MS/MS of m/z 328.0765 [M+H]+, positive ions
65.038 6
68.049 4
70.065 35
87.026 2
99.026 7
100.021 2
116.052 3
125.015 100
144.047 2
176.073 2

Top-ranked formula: C15H18ClNO3S. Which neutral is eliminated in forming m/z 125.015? C8H13NO3S. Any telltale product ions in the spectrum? 125.015 = chlorobenzyl; 70.065 = pyrrolinium (proline/pyrrolidine immonium). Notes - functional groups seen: ester, amide, methoxy, thioether, benzene ring, pyrrolidine, aryl chloride. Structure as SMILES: Clc1ccccc1CC(=O)N1CCC(SCC(=O)OC)C1. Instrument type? Orbitrap ID-X. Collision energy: 60% (normalized).
